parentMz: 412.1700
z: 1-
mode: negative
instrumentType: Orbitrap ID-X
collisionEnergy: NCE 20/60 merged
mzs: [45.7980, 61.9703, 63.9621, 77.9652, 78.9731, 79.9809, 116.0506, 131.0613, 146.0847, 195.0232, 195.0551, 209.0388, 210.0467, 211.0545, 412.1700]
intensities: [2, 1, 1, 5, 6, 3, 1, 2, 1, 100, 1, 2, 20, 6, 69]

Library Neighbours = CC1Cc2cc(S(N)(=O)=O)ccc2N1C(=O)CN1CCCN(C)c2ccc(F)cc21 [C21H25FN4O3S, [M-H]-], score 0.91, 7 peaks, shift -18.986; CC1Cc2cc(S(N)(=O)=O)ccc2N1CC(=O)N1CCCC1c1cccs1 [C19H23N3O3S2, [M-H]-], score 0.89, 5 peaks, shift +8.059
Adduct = [M-H]-
Formula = C22H27N3O3S
Groups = amide, aniline nitrogen, sulfonamide, benzene ring
Smiles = Cc1cc(C)c2c(c1)N(CC(=O)N1c3ccc(S(N)(=O)=O)cc3CC1C)CCC2
